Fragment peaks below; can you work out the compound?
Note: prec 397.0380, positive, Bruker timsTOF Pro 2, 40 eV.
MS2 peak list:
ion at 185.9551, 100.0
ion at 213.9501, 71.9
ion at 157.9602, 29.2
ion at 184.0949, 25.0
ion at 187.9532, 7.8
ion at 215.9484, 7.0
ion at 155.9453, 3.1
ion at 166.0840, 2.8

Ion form [M+H]+; neutral M computed as 397.0380 - 1.0073 = 396.0307.
Allowing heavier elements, C14H16BrF3N2O3 fits at +2.7 ppm (RDBE 6).
My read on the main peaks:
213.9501 C7H5BrNO2+, loss of C7H12F3NO
185.9551 C6H5BrNO+, loss of C8H12F3NO2
184.0949 C7H13F3NO+, loss of C7H4BrNO2
157.9602 C5H5BrN+, loss of C9H12F3NO3
Which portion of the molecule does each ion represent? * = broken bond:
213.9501 *C(=O)Cn1cc(Br)ccc1=O
185.9551 *Cn1cc(Br)ccc1=O
184.0949 *N1CCCC(O)(C(F)(F)F)CC1
Output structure O=C(Cn1cc(Br)ccc1=O)N1CCCC(O)(C(F)(F)F)CC1, formula C14H16BrF3N2O3.
A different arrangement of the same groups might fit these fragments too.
